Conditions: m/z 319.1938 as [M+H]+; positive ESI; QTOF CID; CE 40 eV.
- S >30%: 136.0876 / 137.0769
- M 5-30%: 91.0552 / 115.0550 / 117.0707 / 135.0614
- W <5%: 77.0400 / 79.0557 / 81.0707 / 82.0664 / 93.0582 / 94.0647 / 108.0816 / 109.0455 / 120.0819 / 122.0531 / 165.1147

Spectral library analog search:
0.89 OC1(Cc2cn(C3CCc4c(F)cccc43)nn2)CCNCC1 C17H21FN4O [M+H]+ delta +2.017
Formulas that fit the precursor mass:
C9H25ClF2N8 (+2.0 ppm), C15H28FN2O2P (-2.3 ppm), C17H23FN4O (+2.9 ppm), C18H32Cl2 (-5.0 ppm), C12H26N6O2S (+8.6 ppm); 18 CHNOPSFCl formulas within 10 ppm
What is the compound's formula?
C17H23FN4O
What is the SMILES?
Cc1cc(F)ccc1C(C)n1cc(CC2(O)CCNCC2)nn1
